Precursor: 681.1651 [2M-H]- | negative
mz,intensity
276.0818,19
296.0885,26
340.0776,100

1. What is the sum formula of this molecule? C14H16FN3O4S
2. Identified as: 2-fluoro-3-{[1-methyl-3-(propan-2-yl)-1H-pyrazol-4-yl]sulfamoyl}benzoic acid
3. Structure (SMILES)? c1(C(C)C)nn(C)cc1NS(=O)(=O)c1cccc(C(=O)O)c1F
4. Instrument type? Bruker timsTOF Pro 2
5. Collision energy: 20 eV
6. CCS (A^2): 250.7
